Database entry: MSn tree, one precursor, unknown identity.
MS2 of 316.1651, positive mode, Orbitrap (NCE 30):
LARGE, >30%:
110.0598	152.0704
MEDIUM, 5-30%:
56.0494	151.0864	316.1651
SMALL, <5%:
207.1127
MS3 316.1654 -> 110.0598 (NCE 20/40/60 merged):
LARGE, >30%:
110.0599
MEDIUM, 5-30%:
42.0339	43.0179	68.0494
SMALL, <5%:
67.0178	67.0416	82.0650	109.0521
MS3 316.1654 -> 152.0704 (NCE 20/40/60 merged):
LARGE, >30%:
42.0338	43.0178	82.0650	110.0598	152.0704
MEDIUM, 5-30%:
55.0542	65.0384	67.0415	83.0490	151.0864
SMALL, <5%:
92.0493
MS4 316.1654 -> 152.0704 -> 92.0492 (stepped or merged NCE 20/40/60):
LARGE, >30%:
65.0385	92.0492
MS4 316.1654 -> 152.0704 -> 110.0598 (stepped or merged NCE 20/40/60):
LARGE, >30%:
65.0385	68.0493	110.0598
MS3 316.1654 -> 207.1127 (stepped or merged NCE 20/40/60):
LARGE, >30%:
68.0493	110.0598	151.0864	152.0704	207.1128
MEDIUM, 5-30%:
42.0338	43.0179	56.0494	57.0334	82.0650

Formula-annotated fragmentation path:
C17H22N3O3+ -(C11H14N2O2)-> C6H8NO+
C17H22N3O3+ -(C9H12N2O)-> C8H10NO2+ -(C2H4O2)-> C6H6N+
C17H22N3O3+ -(C9H12N2O)-> C8H10NO2+ -(C2H2O)-> C6H8NO+
C17H22N3O3+ -(C6H7NO)-> C11H15N2O2+
{"adduct": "[M+H]+", "formula": "C17H21N3O3", "smiles": "Cc1cc(OC2CN(C(=O)CCc3c(C)noc3C)C2)ccn1", "name": "3-(3,5-dimethyl-1,2-oxazol-4-yl)-1-{3-[(2-methylpyridin-4-yl)oxy]azetidin-1-yl}propan-1-one"}
